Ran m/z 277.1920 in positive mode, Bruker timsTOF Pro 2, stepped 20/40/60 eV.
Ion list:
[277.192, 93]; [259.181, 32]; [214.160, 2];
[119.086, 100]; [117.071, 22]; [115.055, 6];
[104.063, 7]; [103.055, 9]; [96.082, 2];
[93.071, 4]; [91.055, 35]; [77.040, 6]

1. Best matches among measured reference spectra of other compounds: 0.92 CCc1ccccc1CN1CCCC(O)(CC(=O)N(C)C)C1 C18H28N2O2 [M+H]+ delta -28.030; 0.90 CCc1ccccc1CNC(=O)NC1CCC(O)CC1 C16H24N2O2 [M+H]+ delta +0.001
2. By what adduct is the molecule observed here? [M+H]+
3. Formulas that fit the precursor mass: C9H24N8S (+0.9 ppm), C15H29ClO2 (-3.2 ppm), C16H24N2O2 (+3.4 ppm), C9H21FN8O (+9.0 ppm), C11H22F2N6 (-9.7 ppm); 9 CHNOPSFCl formulas within 10 ppm
4. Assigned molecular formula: C16H24N2O2
5. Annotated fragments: 259.181 C16H23N2O+; 119.086 C9H11+; 91.055 C7H7+
6. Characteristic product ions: 91.055 = benzyl/tropylium, 77.040 = phenyl
7. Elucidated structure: CCc1ccccc1CN1CCCC(O)(CC(N)=O)C1
